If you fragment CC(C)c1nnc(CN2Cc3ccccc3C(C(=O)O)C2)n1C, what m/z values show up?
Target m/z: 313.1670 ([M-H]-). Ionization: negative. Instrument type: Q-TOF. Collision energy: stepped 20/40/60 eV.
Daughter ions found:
mass      rel. int. ion
=============================
122.0725  9         C6H8N3-
123.0805  4         C8H11O-
138.1036  100       C7H12N3-
269.1779  9         C16H21N4-
